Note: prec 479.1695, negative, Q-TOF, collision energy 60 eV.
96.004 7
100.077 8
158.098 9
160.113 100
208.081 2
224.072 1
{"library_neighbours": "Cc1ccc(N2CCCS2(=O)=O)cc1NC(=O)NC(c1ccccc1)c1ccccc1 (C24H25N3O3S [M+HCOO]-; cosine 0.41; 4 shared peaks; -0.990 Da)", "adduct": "[M+HCOO]-", "candidate_formulas": "C13H29Cl2FN8O3 (-2.5 ppm), C22H30N2O3S2 (+3.5 ppm), C22H22F4N4O (-3.9 ppm), C17H28FN4O6P (-4.0 ppm); 194 CHNOPSFCl formulas within 10 ppm", "formula": "C22H30N2O3S2", "smiles": "CC(C)C1CN(S(=O)(=O)c2ccc(CCNC(=O)C(C)(C)C)s2)c2ccccc21"}
